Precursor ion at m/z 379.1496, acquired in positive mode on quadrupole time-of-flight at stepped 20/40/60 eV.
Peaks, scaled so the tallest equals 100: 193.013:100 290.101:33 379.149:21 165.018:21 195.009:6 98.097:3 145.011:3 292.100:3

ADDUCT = [M+H]+
FORMULA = C19H23FN2O3S
SMILES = CN(CC(=O)O)C1CCCN(C(=O)c2sc3cccc(F)c3c2C)CC1
